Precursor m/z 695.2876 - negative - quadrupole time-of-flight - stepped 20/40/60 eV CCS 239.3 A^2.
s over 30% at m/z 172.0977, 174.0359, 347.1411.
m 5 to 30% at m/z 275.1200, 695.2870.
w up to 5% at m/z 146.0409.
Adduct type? [2M-H]-
Molecular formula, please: C18H21FN2O4
Major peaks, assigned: 347.1411 C18H20FN2O4-; 275.1200 C15H16FN2O2-; 174.0359 C10H5FNO-; 172.0977 C8H14NO3-; 146.0409 C9H5FN-
Molecular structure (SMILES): O=C(O)CCN(CC1CCCO1)C(=O)Cc1c[nH]c2ccc(F)cc12
